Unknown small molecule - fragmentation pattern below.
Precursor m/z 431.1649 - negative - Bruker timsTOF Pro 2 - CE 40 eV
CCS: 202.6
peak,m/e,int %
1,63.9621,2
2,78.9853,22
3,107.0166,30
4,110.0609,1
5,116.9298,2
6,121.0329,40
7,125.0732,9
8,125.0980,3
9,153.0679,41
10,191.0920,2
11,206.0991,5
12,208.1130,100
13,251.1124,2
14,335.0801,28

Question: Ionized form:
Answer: [M+HCOO]-
Question: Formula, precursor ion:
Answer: C22H27N2O5S-
Question: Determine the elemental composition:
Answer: C21H26N2O3S
Question: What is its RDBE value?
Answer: 10
Question: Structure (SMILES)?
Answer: CC(C)S(=O)(=O)CCNC(=O)N1Cc2ccccc2C(c2ccccc2)C1
